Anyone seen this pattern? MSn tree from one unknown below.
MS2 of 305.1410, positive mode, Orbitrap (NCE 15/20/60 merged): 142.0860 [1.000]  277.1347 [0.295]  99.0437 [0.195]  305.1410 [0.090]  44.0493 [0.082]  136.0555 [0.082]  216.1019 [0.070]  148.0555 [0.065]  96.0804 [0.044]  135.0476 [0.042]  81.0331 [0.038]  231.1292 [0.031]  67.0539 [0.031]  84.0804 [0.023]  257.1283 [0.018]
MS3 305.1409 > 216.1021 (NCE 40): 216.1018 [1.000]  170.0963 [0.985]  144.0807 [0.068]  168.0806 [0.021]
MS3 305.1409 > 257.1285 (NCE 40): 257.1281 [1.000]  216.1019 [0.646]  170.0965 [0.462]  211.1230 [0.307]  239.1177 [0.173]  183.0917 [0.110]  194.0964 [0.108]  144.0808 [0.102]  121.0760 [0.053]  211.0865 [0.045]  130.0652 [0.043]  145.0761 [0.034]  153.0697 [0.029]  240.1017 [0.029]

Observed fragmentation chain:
C15H18FN4O2+ -(FHN2)-> C15H17N2O2+
ADDUCT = [M+H]+
FORMULA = C15H17FN4O2
SMILES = O=C(O)C1CCN(Cc2cnnn2-c2ccccc2F)CC1
